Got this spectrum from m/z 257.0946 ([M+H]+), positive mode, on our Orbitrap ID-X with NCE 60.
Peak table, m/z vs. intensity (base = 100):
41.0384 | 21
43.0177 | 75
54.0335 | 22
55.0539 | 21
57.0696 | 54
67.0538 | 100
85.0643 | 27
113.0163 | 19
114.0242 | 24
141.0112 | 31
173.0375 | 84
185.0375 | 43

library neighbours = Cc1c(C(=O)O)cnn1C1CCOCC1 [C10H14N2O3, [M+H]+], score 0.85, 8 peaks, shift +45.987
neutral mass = 256.0882
candidate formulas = C9H18FO5P (-1.0 ppm), C9H18F2N2S2 (-2.4 ppm), C11H16N2O3S (-3.3 ppm), C12H17O4P (+3.4 ppm); 12 CHNOPSFCl formulas within 5 ppm
formula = C11H16N2O3S
diagnostic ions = 57.0696 = butyl cation
groups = ester; methoxy; thiazole
smiles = COC(=O)c1sc(NCC2CCCO2)nc1C
